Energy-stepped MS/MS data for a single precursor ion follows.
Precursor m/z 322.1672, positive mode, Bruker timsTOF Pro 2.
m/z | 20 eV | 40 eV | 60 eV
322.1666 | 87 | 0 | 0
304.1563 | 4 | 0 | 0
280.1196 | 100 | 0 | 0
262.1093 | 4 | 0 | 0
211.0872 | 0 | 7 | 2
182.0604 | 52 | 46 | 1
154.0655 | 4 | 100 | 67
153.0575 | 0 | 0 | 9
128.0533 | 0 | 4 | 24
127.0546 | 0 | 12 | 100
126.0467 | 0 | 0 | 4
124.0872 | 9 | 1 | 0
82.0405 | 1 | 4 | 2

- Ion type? [M+H]+
- Deduce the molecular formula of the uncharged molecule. C18H19N5O
- Give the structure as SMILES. CC(C)n1ncnc1CNC(=O)c1cncc(-c2ccccc2)c1
- Name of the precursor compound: 5-phenyl-N-{[1-(propan-2-yl)-1H-1,2,4-triazol-5-yl]methyl}pyridine-3-carboxamide
